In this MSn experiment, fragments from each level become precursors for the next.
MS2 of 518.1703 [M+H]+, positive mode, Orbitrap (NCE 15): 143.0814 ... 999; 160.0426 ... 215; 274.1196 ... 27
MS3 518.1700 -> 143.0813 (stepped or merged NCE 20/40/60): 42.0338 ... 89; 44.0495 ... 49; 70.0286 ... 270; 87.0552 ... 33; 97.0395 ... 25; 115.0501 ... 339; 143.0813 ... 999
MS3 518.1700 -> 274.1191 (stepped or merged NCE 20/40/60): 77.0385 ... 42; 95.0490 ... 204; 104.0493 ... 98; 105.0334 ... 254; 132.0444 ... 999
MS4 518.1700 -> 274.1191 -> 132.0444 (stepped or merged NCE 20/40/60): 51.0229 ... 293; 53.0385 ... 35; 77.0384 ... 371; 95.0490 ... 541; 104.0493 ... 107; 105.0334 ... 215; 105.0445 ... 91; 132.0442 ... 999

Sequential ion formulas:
C23H28N5O7S+ -(C17H17N3O5S)-> C6H11N2O2+
C23H28N5O7S+ -(C9H12N2O4S)-> C14H16N3O3+ -(C6H10N2O2)-> C8H6NO+
What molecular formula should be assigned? C23H27N5O7S. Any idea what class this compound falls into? Carboxylic acids and derivatives / Amino acids, peptides, and analogues. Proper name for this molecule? piperacillin. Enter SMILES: CCN1CCN(C(=O)NC(C(=O)NC2C(=O)N3C2SC(C)(C)C3C(=O)O)c2ccccc2)C(=O)C1=O.
